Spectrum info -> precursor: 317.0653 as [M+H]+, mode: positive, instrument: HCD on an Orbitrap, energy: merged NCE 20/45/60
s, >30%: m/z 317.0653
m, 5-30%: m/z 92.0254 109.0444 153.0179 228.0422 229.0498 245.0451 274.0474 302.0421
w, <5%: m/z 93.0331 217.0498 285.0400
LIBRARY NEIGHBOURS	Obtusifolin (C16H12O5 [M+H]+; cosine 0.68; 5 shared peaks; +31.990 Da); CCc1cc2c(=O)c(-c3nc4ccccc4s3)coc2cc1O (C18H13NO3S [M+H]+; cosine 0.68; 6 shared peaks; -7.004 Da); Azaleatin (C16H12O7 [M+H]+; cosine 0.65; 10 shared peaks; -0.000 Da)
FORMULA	C16H12O7
FRAGMENTS	302.0421 C15H10O7+; 274.0474 C14H10O6+; 153.0179 C7H5O4+; 93.0331 C6H5O+; 92.0254 C6H4O+
SMILES	COc1ccc(-c2oc3cc(O)cc(O)c3c(=O)c2O)cc1O
NAME	Tamarixetin
REPORTED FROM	Ginkgo biloba, Chromolaena odorata and others
